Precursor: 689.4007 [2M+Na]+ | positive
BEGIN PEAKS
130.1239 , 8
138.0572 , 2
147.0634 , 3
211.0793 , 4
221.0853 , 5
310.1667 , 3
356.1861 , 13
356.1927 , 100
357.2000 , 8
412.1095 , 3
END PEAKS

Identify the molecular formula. C18H27N3O3
Identify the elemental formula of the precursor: C36H54N6NaO6+
Annotated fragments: 130.1239 C7H16NO+
Which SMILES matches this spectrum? c12ccccc1NC(=O)CC(C)N2C(=O)CN(CCO)CCCC
Instrument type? Bruker timsTOF Pro 2
Collision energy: 60 eV
